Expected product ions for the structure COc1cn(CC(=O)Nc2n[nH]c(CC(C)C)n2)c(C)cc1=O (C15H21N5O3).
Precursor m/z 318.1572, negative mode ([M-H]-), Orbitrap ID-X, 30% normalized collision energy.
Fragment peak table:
123.0318 <0.03>
138.0553 <0.06>
139.0981 <1.00>
165.0772 <0.09>
178.0500 <0.72>
179.0928 <0.28>
260.1506 <0.23>
318.1558 <0.12>
